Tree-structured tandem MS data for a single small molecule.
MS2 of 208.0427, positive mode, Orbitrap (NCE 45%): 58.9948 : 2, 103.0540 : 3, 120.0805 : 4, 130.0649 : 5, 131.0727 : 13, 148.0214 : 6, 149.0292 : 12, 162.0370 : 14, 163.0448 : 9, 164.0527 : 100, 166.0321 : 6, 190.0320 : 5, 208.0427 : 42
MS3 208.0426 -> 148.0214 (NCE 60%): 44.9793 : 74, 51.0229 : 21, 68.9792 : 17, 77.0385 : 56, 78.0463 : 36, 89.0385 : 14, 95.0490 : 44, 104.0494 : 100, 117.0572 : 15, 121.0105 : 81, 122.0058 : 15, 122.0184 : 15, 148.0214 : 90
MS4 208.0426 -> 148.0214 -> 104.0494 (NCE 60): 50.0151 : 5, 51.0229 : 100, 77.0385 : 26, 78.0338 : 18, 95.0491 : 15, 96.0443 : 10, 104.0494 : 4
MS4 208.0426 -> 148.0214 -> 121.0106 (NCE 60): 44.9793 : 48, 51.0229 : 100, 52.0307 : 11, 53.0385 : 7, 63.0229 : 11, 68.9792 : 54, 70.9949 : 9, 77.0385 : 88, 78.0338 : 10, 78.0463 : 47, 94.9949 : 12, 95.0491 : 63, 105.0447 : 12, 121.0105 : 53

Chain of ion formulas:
C10H10NO2S+ -(C2H4O2)-> C8H6NS+ -(CS)-> C7H6N+
C10H10NO2S+ -(C2H4O2)-> C8H6NS+ -(CHN)-> C7H5S+
{"adduct": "[M+H]+", "formula": "C10H9NO2S", "smiles": "Cc1ccnc2sc(C(=O)O)c(C)c12"}
